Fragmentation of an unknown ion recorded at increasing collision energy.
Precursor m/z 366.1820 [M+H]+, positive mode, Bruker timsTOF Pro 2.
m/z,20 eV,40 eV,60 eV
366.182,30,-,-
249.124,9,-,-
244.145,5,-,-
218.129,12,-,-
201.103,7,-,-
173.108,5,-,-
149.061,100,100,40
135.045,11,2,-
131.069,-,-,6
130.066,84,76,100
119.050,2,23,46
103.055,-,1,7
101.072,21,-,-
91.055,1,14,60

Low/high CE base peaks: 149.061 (C9H9O2+) / 130.066 (C9H8N+).
{"formula": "C21H23N3O3", "smiles": "CCN(Cc1ccc2[nH]ccc2c1)C(=O)NC(C)c1ccc2c(c1)OCO2"}
